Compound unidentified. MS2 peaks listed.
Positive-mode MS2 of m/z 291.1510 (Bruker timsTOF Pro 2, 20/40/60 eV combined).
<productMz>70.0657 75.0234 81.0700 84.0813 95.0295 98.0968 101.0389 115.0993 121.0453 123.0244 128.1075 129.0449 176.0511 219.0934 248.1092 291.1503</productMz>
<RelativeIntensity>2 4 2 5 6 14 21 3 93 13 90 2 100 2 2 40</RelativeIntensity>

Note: [M+H]+ assumed; M = 291.1510 - 1.0073 = 290.1437 Da.
10 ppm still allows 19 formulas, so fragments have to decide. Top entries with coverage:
C7H21F2N6O2P +1.9 ppm, 87%
C16H19FN2O2 +2.3 ppm, 100%
C9H16F2N8O +7.6 ppm, 94%
Of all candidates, C16H19FN2O2 explains the product ions best (+2.3 ppm, RDBE 8).
Interpreting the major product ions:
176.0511 C10H7FNO+, loss of C6H13NO
128.1075 C7H14NO+, loss of C9H6FNO
115.0993 C6H13NO+, loss of C10H7FNO
98.0968 C6H12N+, loss of C10H8FNO2
95.0295 C6H4F+, loss of C10H16N2O2
84.0813 C5H10N+, loss of C11H10FNO2
75.0234 C6H3+, loss of C10H17FN2O2
Each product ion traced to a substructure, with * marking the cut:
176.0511 *Cc1ncc(-c2ccc(F)cc2)o1
128.1075 *CN1CCOC(C)(C)C1
115.0993 *N1CCOC(C)(C)C1
95.0295 *c1ccc(F)cc1
These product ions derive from o1c(-c2ccc(F)cc2)cnc1CN1CCOC(C)(C)C1, molecular formula C16H19FN2O2.
